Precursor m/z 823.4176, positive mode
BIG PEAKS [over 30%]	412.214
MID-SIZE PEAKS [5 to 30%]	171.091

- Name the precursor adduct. [2M+H]+
- So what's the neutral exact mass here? 411.2059
- Neutral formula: C25H25N5O
- Fragmentation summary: 412.214 C25H26N5O+, 171.091 C11H11N2+
- Predicted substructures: amide, benzene ring, pyrazole
- Common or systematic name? N-[(1-benzyl-1H-pyrazol-4-yl)methyl]-3-cyclopropyl-N-methyl-1-phenyl-1H-pyrazole-5-carboxamide
- Structure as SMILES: CN(Cc1cnn(Cc2ccccc2)c1)C(=O)c1cc(C2CC2)nn1-c1ccccc1
- Which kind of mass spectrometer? Bruker timsTOF Pro 2
- Which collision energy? 20 eV
- Collision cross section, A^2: 285.8
